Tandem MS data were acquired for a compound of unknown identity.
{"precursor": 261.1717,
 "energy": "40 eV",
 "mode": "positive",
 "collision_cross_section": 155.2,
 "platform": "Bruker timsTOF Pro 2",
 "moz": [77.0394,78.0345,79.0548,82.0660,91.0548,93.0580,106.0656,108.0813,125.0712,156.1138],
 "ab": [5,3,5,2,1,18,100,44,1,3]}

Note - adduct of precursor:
[M+H]+
So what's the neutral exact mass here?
260.1637
Note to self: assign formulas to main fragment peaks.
108.0813 C7H10N+, 106.0656 C7H8N+, 93.0580 C6H7N+, 79.0548 C6H7+, 77.0394 C6H5+
Q: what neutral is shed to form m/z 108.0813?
C7H11N3O
Best-fit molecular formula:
C14H20N4O
Give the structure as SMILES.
n1cccc(CN2CCC3C(C2)NC(=O)N3C)c1C
